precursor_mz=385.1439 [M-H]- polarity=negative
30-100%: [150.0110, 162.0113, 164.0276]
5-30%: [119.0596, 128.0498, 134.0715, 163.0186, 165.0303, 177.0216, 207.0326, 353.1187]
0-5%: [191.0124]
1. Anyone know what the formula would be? C20H23ClN4O2
2. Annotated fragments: 207.0326 C10H8ClN2O-; 177.0216 C9H6ClN2-; 164.0276 C9H7ClN-; 162.0113 C9H5ClN-; 150.0110 C8H5ClN-; 134.0715 C7H8N3-; 128.0498 C9H6N-; 119.0596 C7H7N2-
3. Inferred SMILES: C1(NC(=O)Cc2c[nH]c3ccc(Cl)cc23)CCCc2cn(CCOC)nc21
4. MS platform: Bruker timsTOF Pro 2
5. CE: 60 eV
6. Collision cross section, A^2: 187.3
